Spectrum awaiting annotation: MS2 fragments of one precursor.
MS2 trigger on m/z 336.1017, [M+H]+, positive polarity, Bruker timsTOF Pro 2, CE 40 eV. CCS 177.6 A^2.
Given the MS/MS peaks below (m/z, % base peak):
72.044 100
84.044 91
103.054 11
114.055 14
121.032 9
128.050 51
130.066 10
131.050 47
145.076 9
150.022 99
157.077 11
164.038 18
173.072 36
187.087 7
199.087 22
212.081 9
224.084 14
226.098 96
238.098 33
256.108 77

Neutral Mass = 335.0940
Precursor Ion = C15H18N3O4S+
Formula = C15H17N3O4S
Smiles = CS(=O)(=O)N1CCOC(c2nnc(C=Cc3ccccc3)o2)C1
